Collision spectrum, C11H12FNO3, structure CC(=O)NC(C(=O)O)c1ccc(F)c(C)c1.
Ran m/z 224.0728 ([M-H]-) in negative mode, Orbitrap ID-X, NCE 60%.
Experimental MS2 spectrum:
41.0028 57 C2HO-
41.9981 45 CNO-
89.0391 3 C7H5-
109.0454 100 C7H6F-
134.0405 4 C8H5FN-
151.0558 2 C9H8FO-
164.0510 3 C9H7FNO-
